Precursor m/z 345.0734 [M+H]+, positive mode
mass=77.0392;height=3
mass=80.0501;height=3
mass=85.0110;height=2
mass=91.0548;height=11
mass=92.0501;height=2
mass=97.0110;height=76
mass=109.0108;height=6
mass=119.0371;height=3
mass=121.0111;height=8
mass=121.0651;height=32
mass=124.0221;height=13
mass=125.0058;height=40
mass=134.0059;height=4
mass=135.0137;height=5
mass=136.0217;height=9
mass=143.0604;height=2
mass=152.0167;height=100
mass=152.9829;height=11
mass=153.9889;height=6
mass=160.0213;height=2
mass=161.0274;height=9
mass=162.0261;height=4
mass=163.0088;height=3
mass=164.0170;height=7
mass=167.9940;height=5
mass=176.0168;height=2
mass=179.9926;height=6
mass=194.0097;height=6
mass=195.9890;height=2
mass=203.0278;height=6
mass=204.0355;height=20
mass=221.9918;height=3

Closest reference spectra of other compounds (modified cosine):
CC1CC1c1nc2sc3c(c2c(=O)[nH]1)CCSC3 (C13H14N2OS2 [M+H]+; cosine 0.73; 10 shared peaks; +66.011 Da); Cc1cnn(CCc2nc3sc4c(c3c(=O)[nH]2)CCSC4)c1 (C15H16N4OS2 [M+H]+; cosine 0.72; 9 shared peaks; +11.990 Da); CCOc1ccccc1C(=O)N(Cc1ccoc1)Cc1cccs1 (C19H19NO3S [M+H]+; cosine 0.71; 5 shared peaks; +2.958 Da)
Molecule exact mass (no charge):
344.0653
Possible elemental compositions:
C17H16N2O2S2 (+2.3 ppm), C15H21O3PS2 (-2.5 ppm), C13H12F3N4O2P (+3.3 ppm); 120 CHNOPSFCl formulas within 10 ppm
What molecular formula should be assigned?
C17H16N2O2S2
What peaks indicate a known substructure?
91.0548 = benzyl/tropylium; 77.0392 = phenyl
Sum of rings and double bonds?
11
Proposed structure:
c1ccc(OC)cc1Cc1nc2sc3c(c2c(=O)[nH]1)CCSC3
MS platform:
Bruker timsTOF Pro 2
Energy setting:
60 eV
Collision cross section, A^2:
181.9
